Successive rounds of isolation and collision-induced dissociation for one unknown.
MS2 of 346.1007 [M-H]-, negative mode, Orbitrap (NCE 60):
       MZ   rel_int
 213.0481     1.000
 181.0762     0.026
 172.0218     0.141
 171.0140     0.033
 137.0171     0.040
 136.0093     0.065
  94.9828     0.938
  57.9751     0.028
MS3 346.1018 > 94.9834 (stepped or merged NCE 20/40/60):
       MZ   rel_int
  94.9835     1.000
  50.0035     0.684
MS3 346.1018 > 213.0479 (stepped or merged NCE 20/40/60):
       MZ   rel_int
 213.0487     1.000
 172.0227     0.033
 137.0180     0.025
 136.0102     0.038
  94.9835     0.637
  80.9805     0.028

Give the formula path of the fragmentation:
C20H16N3OS- -(C8H7NO)-> C12H9N2S-
Q: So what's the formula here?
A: C20H17N3OS
Q: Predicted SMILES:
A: Cc1ccccc1NC(=O)c1cc2c(C)nn(-c3ccccc3)c2s1
